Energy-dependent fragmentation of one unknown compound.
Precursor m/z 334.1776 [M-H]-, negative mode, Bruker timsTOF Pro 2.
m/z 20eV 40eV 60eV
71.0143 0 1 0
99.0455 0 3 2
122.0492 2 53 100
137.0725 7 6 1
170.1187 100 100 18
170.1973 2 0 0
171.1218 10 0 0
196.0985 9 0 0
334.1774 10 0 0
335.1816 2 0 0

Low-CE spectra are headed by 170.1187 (C9H16NO2-); high-CE spectra are headed by 122.0492 (C6H6N2O-).
Fragment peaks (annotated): 170.1187 C9H16NO2-, 122.0492 C6H6N2O-. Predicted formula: C17H25N3O4. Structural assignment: COc1ncc(C)cc1NC(=O)NC(C)C1CC(C(=O)O)C1(C)C.
